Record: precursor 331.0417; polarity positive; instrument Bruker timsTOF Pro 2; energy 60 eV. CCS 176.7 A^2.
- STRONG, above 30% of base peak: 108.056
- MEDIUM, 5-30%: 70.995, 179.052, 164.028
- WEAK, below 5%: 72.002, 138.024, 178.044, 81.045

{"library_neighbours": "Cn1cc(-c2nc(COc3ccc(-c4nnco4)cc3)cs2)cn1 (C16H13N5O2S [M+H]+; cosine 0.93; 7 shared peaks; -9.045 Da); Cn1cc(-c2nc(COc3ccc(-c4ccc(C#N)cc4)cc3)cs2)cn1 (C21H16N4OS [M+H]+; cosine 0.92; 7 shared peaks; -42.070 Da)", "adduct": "[M+H]+", "candidate_formulas": "C15H11ClN4OS (+0.6 ppm), C20H7FO4 (+4.8 ppm), C8H13F2N4O4PS (-5.7 ppm), C6H14ClF3N4O4S (-9.7 ppm); 113 CHNOPSFCl formulas within 10 ppm", "formula": "C15H11ClN4OS", "smiles": "Cn1cc(-c2nc(COc3ccc(C#N)cc3Cl)cs2)cn1", "name": "3-chloro-4-{[2-(1-methyl-1H-pyrazol-4-yl)-1,3-thiazol-4-yl]methoxy}benzonitrile"}
